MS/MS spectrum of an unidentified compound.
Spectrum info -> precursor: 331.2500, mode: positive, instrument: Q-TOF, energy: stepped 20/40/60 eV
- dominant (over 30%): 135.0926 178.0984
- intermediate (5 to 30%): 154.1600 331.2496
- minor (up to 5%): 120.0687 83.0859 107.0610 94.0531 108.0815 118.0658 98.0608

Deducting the [M+H]+ adduct from the precursor gives 331.2500 - 1.0073 = 330.2427 Da.
My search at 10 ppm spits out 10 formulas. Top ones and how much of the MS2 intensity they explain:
C16H31FN4O2 -1.2 ppm, 11%
C19H30N4O +2.3 ppm, 100%
C12H27FN10 +7.0 ppm, 58%
Since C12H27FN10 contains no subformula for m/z 178.0984, and C19H30N4O yields C9H12N3O+, the latter is preferred.
C19H30N4O (+2.3 ppm, RDBE 7) gives the best fit to the product ions.
Formulas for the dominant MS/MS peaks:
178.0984 C9H12N3O+, loss of C10H19N
154.1600 C10H20N+, loss of C9H11N3O
135.0926 C8H11N2+, loss of C11H20N2O
For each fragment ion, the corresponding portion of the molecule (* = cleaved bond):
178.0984 *C(=O)NCc1cn2c(n1)CCCC2
154.1600 *N(CC1CC1)C1CCCCC1
135.0926 *Cc1cn2c(n1)CCCC2
Structure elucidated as c1(CNC(=O)N(CC2CC2)C2CCCCC2)cn2c(n1)CCCC2; its formula is C19H30N4O.
